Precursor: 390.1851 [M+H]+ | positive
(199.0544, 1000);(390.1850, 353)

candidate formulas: C20H27N3O3S (+1.3 ppm), C13H30ClFN5O3P (+5.0 ppm), C19H30Cl2FN3 (-5.8 ppm); 89 CHNOPSFCl formulas within 10 ppm
formula: C20H27N3O3S
rdbe: 9
smiles: O=S1(=O)CCC(n2cc(CNCC3(c4ccccc4)CCOCC3)cn2)C1
instrument: Bruker timsTOF Pro 2
collision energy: 20 eV
ccs: 191.8
